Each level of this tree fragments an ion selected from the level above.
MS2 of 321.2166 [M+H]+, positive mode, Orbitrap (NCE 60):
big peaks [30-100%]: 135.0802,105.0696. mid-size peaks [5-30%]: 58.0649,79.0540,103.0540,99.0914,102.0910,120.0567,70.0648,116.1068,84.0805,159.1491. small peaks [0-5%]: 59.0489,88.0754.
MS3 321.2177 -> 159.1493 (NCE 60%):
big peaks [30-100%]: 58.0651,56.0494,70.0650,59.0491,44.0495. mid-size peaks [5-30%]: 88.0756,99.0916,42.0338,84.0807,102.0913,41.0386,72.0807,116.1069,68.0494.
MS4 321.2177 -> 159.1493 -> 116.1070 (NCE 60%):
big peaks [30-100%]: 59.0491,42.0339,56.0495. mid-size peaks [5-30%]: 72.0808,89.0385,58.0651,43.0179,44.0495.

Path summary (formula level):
C18H29N2O3+ -(C10H10O2)-> C8H19N2O+ -(C2H5N)-> C6H14NO+
Formula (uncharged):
C18H28N2O3
Translate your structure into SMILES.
COCCN1CCCN(C(=O)C(C)c2cccc(OC)c2)CC1
